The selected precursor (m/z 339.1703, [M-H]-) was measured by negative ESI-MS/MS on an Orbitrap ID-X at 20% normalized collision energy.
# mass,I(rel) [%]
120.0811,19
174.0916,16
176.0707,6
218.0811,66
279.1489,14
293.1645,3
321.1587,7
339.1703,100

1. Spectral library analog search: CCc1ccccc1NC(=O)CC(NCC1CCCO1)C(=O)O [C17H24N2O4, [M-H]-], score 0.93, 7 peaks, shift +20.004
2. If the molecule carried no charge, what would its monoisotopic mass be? 340.1787
3. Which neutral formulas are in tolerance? C14H25N6O2P (-0.2 ppm), C13H21FN8O2 (+1.3 ppm), C20H24N2O3 (-3.3 ppm), C11H26FN6O3P (-3.6 ppm); 19 CHNOPSFCl formulas within 5 ppm
4. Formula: C20H24N2O3
5. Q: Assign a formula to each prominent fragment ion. 321.1587 C20H21N2O2-; 293.1645 C19H21N2O-; 279.1489 C18H19N2O-; 218.0811 C12H12NO3-; 176.0707 C10H10NO2-; 174.0916 C11H12NO-; 120.0811 C8H10N-
6. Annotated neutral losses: H2O (water) to 321.1587; CH2O2 (formic acid (or H2O + CO)) to 293.1645
7. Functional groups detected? carboxylic acid; amide; secondary amine; benzene ring
8. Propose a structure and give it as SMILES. Cc1ccc(C)cc1NC(=O)CC(NCCc1ccccc1)C(=O)O
